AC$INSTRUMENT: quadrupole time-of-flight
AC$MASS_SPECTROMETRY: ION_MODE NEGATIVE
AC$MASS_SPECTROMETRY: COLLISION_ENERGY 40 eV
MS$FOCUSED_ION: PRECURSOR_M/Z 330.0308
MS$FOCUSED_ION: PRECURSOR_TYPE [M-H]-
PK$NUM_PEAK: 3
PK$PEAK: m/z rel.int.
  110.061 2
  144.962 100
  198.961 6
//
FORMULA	C14H15Cl2NO4
FRAGMENTS	198.961 C8H3Cl2NO-, 144.962 C6H3Cl2-
SMILES	O=C(O)CN(C(=O)c1cccc(Cl)c1Cl)C1CCOCC1
NAME	2-[1-(2,3-dichlorophenyl)-N-(oxan-4-yl)formamido]acetic acid
